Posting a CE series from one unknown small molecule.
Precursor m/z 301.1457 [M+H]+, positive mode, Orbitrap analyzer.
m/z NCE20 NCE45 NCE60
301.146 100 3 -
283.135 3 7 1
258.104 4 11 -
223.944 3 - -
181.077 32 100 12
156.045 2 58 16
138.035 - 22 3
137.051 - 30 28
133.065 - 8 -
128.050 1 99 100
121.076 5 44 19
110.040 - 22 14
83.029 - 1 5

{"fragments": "258.104 C14H13FN3O+, 181.077 C9H10FN2O+, 138.035 C7H5FNO+, 137.051 C7H6FN2+, 121.076 C7H9N2+, 110.040 C6H5FN+", "formula": "C16H17FN4O", "smiles": "Cc1nc(C(=O)N2CCN(c3ccccn3)CC2)ccc1F"}
